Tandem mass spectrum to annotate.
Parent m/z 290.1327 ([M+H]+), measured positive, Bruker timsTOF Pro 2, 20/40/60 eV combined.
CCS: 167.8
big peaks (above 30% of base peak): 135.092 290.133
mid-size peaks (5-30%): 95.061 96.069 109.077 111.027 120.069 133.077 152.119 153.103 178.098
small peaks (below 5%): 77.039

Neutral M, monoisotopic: 289.1249. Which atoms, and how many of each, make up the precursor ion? C15H20N3OS+. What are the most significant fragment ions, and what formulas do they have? 178.098 C9H12N3O+; 135.092 C8H11N2+; 111.027 C6H7S+; 96.069 C5H8N2+; 95.061 C5H7N2+. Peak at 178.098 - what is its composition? C9H12N3O+. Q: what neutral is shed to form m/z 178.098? C6H8S. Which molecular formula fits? C15H19N3OS. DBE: 8. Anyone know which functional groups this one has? amide, thiophene, imidazole. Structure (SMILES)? Cc1cn2c(n1)CCC(NC(=O)C(C)c1ccsc1)C2.
